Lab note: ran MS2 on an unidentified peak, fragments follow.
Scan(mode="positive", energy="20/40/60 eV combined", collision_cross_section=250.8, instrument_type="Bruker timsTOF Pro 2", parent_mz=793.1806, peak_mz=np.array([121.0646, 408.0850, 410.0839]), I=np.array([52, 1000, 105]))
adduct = [2M+Na]+
diagnostic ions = 121.0646 = methoxybenzyl
formula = C18H18F3NO3S
rdbe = 9
groups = methoxy, sulfonamide, benzene ring, trifluoromethyl
smiles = COc1ccc(CN(C2CC2)S(=O)(=O)c2ccccc2C(F)(F)F)cc1
